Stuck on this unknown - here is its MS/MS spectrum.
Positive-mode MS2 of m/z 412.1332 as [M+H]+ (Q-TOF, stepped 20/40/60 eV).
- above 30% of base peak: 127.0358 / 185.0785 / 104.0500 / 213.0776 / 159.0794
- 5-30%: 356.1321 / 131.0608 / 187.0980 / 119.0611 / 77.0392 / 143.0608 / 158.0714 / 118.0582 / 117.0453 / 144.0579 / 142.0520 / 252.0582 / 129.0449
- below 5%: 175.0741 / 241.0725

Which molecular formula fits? C19H15F2N7O2. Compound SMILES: O=C(Cc1noc(Cn2nnc(-c3ccccc3)n2)n1)NCc1ccc(F)cc1F.
